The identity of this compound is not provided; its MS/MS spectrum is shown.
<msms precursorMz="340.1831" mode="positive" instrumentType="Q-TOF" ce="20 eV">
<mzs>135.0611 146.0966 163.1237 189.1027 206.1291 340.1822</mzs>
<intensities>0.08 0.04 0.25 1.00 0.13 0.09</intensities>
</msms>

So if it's [M+H]+, the molecule itself is 340.1831 - 1.0073 = 339.1758 Da.
Accurate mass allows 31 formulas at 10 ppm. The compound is C20H22FN3O (+3.3 ppm, 11 rings plus double bonds).
Annotated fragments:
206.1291 C11H16N3O+, loss of C9H7F
189.1027 C11H13N2O+, loss of C9H10FN
146.0966 C10H12N+, loss of C10H11FN2O
135.0611 C9H8F+, loss of C11H15N3O
Fragmentation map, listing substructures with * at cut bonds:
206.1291 *NC(=O)NCC1(c2ccccn2)CCC1
189.1027 *C(=O)NCC1(c2ccccn2)CCC1
146.0966 *CC1(c2ccccn2)CCC1
135.0611 *C1CCc2cc(F)ccc21
Spectrum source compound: O=C(NCC1(c2ccccn2)CCC1)NC1CCc2cc(F)ccc21, C20H22FN3O.
